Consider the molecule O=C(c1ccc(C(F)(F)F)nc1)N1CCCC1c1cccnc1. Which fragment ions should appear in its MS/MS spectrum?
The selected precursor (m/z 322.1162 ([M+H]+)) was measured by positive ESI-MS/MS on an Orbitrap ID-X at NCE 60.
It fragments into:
Big peaks, over 30%: 80.0491 [C5H6N+] 117.0569 [C8H7N+] 130.0648 [C9H8N+] 147.0914 [C9H11N2+] 164.0315 174.0160 [C7H3F3NO+]
Mid-size peaks, 5 to 30%: 79.0413 [C5H5N+] 93.0570 [C6H7N+] 105.0444 [C6H5N2+] 106.0648 [C7H8N+] 115.0539 [C9H7+] 118.0648 [C8H8N+] 120.0679 [C7H8N2+] 120.0804 [C8H10N+] 132.0805 [C9H10N+] 145.0757 [C9H9N2+] 146.0209 [C6H3F3N+] 148.0991 [C9H12N2+] 176.0316 [C7H5F3NO+]
